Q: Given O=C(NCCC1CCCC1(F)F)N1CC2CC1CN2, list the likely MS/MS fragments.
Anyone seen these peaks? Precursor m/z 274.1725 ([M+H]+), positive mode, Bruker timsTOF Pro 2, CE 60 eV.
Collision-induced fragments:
moz 67.0425 h 17,
moz 77.0393 h 28,
moz 80.0502 h 46,
moz 82.0299 h 14,
moz 82.0659 h 100,
moz 91.0550 h 23,
moz 93.0703 h 15,
moz 99.0921 h 27
